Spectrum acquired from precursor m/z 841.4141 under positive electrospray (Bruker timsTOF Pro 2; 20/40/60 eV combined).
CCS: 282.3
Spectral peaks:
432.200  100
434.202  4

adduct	[2M+Na]+
formula	C22H27N5O3
smiles	Cc1nn(-c2ccccc2)c(C)c1NC(=O)CN1C(=O)NC2(CCCCCC2)C1=O
